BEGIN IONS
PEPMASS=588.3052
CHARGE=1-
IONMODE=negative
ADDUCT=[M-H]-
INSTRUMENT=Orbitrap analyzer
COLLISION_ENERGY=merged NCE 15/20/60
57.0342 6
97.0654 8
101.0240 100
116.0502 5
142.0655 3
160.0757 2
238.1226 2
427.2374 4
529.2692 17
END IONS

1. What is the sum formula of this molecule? C34H43N3O6
2. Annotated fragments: 529.2692 C32H37N2O5-, 427.2374 C28H31N2O2-, 142.0655 C10H8N-, 116.0502 C8H6N-, 97.0654 C6H9O-
3. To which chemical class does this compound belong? Indoles and derivatives / Indoles
4. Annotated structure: CC(=O)NC1CC(=O)C23C(=O)NC(Cc4c[nH]c5ccccc45)C2C(C)=C(C)C(O)C3C=CCC(C)C=C(C)C(O)C1O
